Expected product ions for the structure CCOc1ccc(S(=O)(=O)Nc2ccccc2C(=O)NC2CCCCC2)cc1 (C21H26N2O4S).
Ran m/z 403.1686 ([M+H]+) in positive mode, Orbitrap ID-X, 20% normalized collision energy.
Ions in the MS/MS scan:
- Low: 120.0444 [C7H6NO+]
- Mid: 174.0222 [C6H8NO3S+] / 185.0269 [C8H9O3S+] / 199.0174 [C7H7N2O3S+] / 218.1418 [C13H18N2O+] / 278.0851 [C14H16NO3S+] / 281.0961 / 403.1689 [C21H27N2O4S+]
- High: 100.1120 [C6H14N+] / 119.0604 [C7H7N2+] / 201.1388 [C13H17N2+] / 304.0642 [C15H14NO4S+]
